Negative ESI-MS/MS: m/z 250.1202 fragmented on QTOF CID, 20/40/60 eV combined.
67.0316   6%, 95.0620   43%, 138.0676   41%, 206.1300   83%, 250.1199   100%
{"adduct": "[M-H]-", "neutral_mass": "251.1270", "formula": "C12H17N3O3", "fragments": "206.1300 C11H16N3O-; 138.0676 C6H8N3O-; 95.0620 C5H7N2-", "groups": "carboxylic acid; amide; pyrrolidine; pyrazole", "smiles": "CCn1cc(C(=O)N2CCC(C)(C(=O)O)C2)cn1"}
